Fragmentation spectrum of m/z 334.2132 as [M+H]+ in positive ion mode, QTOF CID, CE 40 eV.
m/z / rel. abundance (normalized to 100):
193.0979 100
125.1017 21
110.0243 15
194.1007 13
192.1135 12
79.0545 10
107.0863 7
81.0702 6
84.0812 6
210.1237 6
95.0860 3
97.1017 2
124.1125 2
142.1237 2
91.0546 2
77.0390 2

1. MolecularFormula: C18H27N3O3
2. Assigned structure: O=C(NC1CCCC2OCCC12)c1c(C)nc(C(C)(C)C)[nH]c1=O
